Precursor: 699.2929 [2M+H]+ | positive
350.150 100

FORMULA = C20H19N3O3
PRECURSOR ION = C40H39N6O6+
INSTRUMENT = Bruker timsTOF Pro 2
COLLISION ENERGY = 20 eV
CCS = 247.2
